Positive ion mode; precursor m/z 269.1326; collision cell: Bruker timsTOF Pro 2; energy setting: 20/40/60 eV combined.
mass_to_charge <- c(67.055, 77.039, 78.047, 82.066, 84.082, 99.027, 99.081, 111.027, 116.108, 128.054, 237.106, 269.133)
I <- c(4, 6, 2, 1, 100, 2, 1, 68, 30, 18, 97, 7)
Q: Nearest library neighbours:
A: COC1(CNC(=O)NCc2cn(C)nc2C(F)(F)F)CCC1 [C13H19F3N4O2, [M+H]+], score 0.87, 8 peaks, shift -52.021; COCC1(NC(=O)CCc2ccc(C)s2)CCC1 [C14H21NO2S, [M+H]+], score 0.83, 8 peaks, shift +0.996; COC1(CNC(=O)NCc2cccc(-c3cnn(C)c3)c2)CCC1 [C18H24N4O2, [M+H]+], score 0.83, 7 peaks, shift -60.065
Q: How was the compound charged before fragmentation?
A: [M+H]+
Q: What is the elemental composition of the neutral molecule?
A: C13H20N2O2S
Q: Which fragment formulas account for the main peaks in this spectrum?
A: 237.106 C12H17N2OS+; 128.054 C6H10NS+; 116.108 C6H14NO+; 111.027 C6H7S+; 84.082 C5H10N+; 67.055 C5H7+
Q: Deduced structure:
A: O=C(NCCc1ccsc1)NCC1(OC)CCC1
